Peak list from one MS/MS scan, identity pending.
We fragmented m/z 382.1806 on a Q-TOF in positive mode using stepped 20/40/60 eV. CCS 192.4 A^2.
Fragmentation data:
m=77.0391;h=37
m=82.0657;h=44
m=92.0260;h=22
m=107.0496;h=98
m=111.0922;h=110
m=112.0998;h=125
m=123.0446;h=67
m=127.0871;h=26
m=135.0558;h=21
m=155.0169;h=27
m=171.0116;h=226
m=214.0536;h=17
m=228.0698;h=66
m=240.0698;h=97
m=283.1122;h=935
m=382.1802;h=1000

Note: [M+H]+ assumed; M = 382.1806 - 1.0073 = 381.1733 Da.
71 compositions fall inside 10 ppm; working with C18H27N3O4S (+2.9 ppm; RDBE 7).
Assign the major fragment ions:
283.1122 C13H19N2O3S+, loss of C5H9NO
171.0116 C7H7O3S+, loss of C11H21N3O
112.0998 C6H12N2+, loss of C12H16NO4S
111.0922 C6H11N2+, loss of C12H17NO4S
107.0496 C7H7O+, loss of C11H21N3O3S
Substructure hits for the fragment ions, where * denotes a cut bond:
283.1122 *CN1CCCN(S(=O)(=O)c2ccc(OC)cc2)CC1
171.0116 *S(=O)(=O)c1ccc(OC)cc1
112.0998 *CN1CCCN(*)CC1
111.0922 *CN1CCCN(*)CC1
Result: 2-[4-(4-methoxybenzenesulfonyl)-1,4-diazepan-1-yl]-1-(pyrrolidin-1-yl)ethan-1-one | C18H27N3O4S | COc1ccc(S(=O)(=O)N2CCCN(CC(=O)N3CCCC3)CC2)cc1
